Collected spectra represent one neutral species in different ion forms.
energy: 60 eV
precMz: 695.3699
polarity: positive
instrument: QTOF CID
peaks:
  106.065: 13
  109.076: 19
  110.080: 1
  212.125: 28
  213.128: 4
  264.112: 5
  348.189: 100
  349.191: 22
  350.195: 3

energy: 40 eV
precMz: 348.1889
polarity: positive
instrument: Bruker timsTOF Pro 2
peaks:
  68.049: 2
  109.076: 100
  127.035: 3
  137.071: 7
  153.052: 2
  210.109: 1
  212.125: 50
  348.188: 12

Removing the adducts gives 347.1813 from 695.3699 as [2M+H]+, 347.1816 from 348.1889 as [M+H]+.
- MolecularFormula: C19H23F2N3O
- What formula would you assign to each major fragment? from the [M+H]+ precursor, 212.125 C12H16F2N+, 137.071 C7H9N2O+, 109.076 C6H9N2+
- Proposed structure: O=C(Cc1c(C)n[nH]c1C)N1CCC(Cc2cccc(F)c2F)CC1
